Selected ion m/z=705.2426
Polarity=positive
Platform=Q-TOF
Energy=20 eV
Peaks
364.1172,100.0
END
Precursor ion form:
[2M+Na]+
Monoisotopic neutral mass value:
341.1263
What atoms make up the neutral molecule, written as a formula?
C19H19NO5
